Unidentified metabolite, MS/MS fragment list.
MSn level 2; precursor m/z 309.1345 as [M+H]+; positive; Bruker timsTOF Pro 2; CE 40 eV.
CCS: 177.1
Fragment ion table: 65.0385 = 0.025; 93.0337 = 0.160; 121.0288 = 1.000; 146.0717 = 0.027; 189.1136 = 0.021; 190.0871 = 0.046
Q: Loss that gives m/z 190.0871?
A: C6H5N3
Q: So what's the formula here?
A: C17H16N4O2
Q: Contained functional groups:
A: amide, phenol, nitrile, benzene ring, pyridine, piperazine
Q: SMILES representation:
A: N#Cc1ccc(N2CCN(C(=O)c3ccc(O)cc3)CC2)cn1
